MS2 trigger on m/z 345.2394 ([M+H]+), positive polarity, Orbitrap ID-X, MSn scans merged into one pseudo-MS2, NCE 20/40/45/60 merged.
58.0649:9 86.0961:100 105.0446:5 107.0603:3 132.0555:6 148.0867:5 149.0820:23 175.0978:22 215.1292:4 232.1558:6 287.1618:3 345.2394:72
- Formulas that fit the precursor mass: C18H28N6O (-1.0 ppm), C23H30F2 (+1.6 ppm), C10H30ClFN10 (-1.8 ppm), C20H37ClS (+4.9 ppm); 10 CHNOPSFCl formulas within 5 ppm
- Which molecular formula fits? C18H28N6O
- Composition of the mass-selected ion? C18H29N6O+
- What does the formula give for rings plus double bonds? 8
- Tentative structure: CCN(CC)CC(=O)NCC1CC(Nc2ncnc3cc(C)[nH]c23)C1
